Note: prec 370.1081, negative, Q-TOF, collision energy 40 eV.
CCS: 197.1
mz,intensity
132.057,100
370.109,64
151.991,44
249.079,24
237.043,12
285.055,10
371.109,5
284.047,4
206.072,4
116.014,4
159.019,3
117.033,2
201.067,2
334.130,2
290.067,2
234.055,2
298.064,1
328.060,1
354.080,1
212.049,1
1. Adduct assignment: [M-H]-
2. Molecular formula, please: C18H18ClN5O2
3. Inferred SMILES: CCCNC(=O)c1ccc(NC(=O)c2cnc3cnn(C)c3c2)cc1Cl
